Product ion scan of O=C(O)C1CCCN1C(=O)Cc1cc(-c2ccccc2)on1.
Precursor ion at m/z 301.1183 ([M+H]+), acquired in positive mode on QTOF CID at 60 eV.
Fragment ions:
strong (>30%): 70.065 77.039 105.034 103.055
medium (5-30%): 130.067
weak (<5%): 104.051 91.054 96.044 126.047 128.047 117.060 102.052
Ion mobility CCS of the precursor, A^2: 170.6
